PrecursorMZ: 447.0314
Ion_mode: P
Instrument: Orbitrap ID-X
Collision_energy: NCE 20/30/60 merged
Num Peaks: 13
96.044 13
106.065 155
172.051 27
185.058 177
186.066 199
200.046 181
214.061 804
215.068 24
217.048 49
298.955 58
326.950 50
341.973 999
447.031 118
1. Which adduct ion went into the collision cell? [M+H]+
2. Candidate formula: C18H15IN4O2
3. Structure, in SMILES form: COc1cc2c(cc1I)ncc1[nH]c(=O)n(C(C)c3ccccn3)c12
